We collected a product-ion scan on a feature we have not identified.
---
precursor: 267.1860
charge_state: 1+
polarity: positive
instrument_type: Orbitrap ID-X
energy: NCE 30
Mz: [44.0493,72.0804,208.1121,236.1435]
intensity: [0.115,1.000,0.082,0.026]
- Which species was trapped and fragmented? [M+H]+
- So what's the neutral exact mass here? 266.1783
- Molecular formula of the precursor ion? C18H23N2+
- Identify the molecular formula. C18H22N2
- Into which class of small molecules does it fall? Benzazepines / Dibenzazepines
- 2D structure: CNCCCN1c2ccccc2CCc2ccccc21
- Which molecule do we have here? desipramine
